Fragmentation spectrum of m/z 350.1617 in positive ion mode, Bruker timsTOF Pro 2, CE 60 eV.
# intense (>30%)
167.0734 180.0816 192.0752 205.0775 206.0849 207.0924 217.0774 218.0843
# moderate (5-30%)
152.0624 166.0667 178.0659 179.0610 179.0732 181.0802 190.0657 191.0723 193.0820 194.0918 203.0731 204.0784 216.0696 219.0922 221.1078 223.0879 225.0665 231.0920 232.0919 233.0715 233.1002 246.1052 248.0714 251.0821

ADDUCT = [M+H]+
FORMULA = C19H19N5O2
SMILES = CCN1CC(=Cc2cnnn2C)c2nc3ccccc3c(C(=O)O)c2C1
